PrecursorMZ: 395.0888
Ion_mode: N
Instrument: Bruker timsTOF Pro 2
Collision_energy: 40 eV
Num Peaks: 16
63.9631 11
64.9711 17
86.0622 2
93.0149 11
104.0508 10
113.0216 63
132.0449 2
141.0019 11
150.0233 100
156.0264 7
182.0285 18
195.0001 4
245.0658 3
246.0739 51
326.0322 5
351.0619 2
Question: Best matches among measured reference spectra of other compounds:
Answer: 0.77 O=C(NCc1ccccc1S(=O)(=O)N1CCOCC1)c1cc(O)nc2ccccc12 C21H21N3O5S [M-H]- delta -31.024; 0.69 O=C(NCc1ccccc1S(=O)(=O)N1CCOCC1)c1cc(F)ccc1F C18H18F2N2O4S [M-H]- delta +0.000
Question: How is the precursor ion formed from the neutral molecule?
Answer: [M-H]-
Question: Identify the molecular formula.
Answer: C18H18F2N2O4S
Question: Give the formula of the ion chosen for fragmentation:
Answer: C18H17F2N2O4S-
Question: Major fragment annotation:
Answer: 246.0739 C14H10F2NO-, 182.0285 C8H8NO2S-, 150.0233 C4H8NO3S-, 113.0216 C6H3F2-, 64.9711 HO2S-
Question: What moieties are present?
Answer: amide, sulfonamide, benzene ring, morpholine, aryl fluoride
Question: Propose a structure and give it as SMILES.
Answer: O=C(NCc1ccccc1S(=O)(=O)N1CCOCC1)c1cc(F)cc(F)c1
